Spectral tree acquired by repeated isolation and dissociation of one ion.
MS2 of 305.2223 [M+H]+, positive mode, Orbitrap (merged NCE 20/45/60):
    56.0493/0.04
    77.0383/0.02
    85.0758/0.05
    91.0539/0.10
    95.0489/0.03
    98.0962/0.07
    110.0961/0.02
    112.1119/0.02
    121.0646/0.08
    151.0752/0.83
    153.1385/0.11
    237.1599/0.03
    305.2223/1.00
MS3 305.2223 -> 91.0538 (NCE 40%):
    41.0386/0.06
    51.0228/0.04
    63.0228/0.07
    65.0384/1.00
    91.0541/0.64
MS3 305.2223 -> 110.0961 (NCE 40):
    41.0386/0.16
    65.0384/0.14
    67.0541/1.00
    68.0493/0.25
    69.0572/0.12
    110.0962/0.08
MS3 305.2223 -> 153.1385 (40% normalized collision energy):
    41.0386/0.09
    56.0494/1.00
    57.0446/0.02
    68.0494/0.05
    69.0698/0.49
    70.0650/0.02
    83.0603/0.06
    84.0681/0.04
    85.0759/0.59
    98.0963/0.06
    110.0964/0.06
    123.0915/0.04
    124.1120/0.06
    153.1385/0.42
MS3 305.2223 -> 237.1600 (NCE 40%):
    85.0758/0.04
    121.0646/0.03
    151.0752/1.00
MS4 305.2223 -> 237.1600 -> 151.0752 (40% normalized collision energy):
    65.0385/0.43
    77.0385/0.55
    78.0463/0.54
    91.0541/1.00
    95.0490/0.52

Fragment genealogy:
C18H29N2O2+ -(C11H22N2O2)-> C7H7+
C18H29N2O2+ -(C11H17NO2)-> C7H12N+
C18H29N2O2+ -(C9H12O2)-> C9H17N2+
C18H29N2O2+ -(C5H8)-> C13H21N2O2+ -(C4H10N2)-> C9H11O2+
Formula: C18H28N2O2
Name: 1-cyclopentyl-4-[(3,5-dimethoxyphenyl)methyl]piperazine
Smiles: COc1cc(CN2CCN(C3CCCC3)CC2)cc(OC)c1
